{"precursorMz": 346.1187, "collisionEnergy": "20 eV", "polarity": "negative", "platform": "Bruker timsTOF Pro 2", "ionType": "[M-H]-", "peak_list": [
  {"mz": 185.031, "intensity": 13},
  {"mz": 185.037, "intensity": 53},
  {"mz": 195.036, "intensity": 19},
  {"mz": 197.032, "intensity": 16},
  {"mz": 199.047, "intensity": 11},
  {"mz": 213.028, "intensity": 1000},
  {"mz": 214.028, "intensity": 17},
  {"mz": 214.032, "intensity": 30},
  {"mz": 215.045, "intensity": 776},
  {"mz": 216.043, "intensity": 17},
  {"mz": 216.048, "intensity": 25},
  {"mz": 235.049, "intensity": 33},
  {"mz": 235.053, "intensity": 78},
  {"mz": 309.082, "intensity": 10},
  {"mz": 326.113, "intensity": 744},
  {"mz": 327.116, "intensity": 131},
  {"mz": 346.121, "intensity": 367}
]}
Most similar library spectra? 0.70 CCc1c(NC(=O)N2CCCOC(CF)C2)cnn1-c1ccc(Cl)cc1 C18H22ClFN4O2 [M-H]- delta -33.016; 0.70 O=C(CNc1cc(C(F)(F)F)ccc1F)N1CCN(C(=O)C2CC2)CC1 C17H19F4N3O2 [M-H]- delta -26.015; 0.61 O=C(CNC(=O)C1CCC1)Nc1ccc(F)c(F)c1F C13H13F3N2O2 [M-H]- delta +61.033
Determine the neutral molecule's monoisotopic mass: 347.1257
Molecular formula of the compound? C15H17F4N3O2
Q: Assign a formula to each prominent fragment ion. 326.113 C15H15F3N3O2-; 213.028 C9H4F3N2O-
Which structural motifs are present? amide, aniline nitrogen, benzene ring, piperidine, trifluoromethyl, aryl fluoride
Inferred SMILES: NC(=O)C1CCCN(C(=O)CNc2cc(C(F)(F)F)ccc2F)C1
Identified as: 1-(2-{[2-fluoro-5-(trifluoromethyl)phenyl]amino}acetyl)piperidine-3-carboxamide
